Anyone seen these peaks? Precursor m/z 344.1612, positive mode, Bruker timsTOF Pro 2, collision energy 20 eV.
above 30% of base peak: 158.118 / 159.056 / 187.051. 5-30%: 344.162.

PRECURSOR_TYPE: [M+H]+. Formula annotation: C18H21N3O4. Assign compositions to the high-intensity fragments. 187.051 C10H7N2O2+; 159.056 C9H7N2O+; 158.118 C8H16NO2+. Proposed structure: n1(CC(=O)N2CCCCC2CCC(=O)O)ncc2ccccc2c1=O. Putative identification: 3-{1-[2-(1-oxo-1,2-dihydrophthalazin-2-yl)acetyl]piperidin-2-yl}propanoic acid.
